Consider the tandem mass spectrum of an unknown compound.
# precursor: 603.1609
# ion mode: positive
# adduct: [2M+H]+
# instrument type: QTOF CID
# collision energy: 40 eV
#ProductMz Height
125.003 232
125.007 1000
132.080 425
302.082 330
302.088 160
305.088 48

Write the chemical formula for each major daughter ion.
132.080 C9H10N+; 125.007 C6H5OS+
Top-ranked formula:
C16H15NO3S
Unsaturation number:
10
Functional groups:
carboxylic acid, amide, benzene ring, thiophene
2D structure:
Cc1ccc(C(=O)N2CCC(C(=O)O)c3ccccc32)s1
What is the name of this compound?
1-(5-methylthiophene-2-carbonyl)-1,2,3,4-tetrahydroquinoline-4-carboxylic acid
